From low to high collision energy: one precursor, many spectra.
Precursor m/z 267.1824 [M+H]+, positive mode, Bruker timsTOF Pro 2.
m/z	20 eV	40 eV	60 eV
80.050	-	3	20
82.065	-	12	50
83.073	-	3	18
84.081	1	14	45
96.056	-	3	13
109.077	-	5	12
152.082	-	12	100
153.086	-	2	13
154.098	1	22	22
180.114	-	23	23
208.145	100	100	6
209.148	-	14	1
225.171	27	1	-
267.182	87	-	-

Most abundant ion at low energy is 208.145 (C11H18N3O+); at high energy it is 152.082 (C7H10N3O+).
Question: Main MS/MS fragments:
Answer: 225.171 C11H21N4O+; 208.145 C11H18N3O+; 180.114 C9H14N3O+; 154.098 C7H12N3O+; 152.082 C7H10N3O+; 109.077 C6H9N2+; 96.056 C4H6N3+; 84.081 C5H10N+
Question: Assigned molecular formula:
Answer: C13H22N4O2
Question: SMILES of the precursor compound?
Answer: CC(=O)NC1CCCN(c2noc(C(C)(C)C)n2)C1
